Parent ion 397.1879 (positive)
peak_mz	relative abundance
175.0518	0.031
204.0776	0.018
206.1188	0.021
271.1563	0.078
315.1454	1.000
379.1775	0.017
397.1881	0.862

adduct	[M+H]+
candidate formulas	C21H24N4O4 (+2.2 ppm), C11H22F2N10O4 (+3.2 ppm), C16H24F4N4O3 (+5.5 ppm), C10H25F4N8O2P (+8.1 ppm), C17H26FN6O2P (-8.2 ppm); 100 CHNOPSFCl formulas within 10 ppm
formula	C21H24N4O4
fragments	315.1454 C16H19N4O3+; 271.1563 C15H19N4O+; 175.0518 C9H7N2O2+
smiles	Cc1ccc(C(=O)N2CCC(C)(CNC(=O)c3cc(-c4ccc(C)o4)n[nH]3)C2)o1
instrument	Bruker timsTOF Pro 2
collision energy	20 eV
ccs	202.7
